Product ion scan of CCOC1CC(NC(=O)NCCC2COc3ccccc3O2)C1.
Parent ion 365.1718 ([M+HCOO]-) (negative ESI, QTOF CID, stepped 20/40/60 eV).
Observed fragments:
108.022 99 C6H4O2-
109.030 94 C6H5O2-
161.061 4 C10H9O2-
171.105 5
178.088 100 C10H12NO2-
204.061 4
319.159 38
319.168 73 C17H23N2O4-
365.171 71
CCS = 196.2
